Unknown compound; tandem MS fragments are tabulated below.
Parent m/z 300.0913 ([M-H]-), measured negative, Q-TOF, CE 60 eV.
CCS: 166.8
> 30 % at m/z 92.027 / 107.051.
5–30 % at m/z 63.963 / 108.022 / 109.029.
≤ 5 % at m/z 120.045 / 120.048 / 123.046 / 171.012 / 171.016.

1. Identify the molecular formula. C13H19NO5S
2. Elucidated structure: COc1cccc(S(=O)(=O)N(CC(=O)O)CC(C)C)c1
3. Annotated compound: 2-[N-(2-methylpropyl)-3-methoxybenzenesulfonamido]acetic acid
